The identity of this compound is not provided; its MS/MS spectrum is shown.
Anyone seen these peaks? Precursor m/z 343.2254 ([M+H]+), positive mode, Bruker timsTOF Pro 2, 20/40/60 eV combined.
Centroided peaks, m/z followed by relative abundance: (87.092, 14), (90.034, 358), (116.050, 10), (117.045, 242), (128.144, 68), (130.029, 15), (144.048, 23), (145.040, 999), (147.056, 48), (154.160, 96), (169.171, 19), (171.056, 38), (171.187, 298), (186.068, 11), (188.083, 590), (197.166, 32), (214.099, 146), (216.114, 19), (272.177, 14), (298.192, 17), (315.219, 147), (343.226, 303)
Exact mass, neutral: 342.2168
Composition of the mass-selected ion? C18H27N6O+
List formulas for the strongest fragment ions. 197.166 C11H21N2O+; 171.187 C10H23N2+; 154.160 C10H20N+; 128.144 C8H18N+; 90.034 C6H4N+
Can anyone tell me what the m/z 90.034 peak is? C6H4N+
What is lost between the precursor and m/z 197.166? C7H6N4
Candidate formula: C18H26N6O
Rings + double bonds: 9
Groups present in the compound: amide, tertiary amine, benzene ring, piperazine
Inferred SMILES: CC(C)(C)CCN1CCN(C(=O)c2ccccc2-n2cnnn2)CC1
